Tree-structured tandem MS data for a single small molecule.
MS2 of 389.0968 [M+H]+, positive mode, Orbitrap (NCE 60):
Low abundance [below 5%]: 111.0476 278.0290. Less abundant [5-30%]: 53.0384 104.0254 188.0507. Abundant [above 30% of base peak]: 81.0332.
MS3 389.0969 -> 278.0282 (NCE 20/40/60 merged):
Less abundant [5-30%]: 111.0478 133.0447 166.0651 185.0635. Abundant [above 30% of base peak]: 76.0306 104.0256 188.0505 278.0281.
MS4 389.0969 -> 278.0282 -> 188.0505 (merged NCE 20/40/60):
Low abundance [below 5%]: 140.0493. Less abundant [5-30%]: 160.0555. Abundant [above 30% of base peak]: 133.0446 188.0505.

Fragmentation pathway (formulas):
C19H18FN2O4S+ -(C6H9NO)-> C13H9FNO3S+
Q: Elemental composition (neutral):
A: C19H17FN2O4S
Q: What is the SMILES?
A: CN(Cc1ccco1)C(=O)c1cccc(S(=O)(=O)Nc2ccccc2F)c1
